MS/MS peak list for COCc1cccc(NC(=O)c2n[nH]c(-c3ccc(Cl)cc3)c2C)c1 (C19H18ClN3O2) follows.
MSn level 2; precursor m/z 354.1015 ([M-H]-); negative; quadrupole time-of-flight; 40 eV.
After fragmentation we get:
135.996 33
136.078 4 C8H10NO-
155.062 10 C10H7N2-
174.093 27
191.038 100 C10H8ClN2-
354.101 19 C19H17ClN3O2-
